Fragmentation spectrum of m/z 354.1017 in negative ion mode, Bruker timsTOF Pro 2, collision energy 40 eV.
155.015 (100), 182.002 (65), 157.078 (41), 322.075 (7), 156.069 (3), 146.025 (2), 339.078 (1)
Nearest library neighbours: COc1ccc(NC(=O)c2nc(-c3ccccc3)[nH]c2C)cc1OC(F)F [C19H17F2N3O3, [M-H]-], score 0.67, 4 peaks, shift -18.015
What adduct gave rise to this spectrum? [M-H]-
Predicted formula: C19H18ClN3O2
Can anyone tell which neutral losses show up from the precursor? CH4O (methanol) to 322.075
Structure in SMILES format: COc1cc(Cl)c(C)cc1NC(=O)c1nc(-c2ccccc2)[nH]c1C
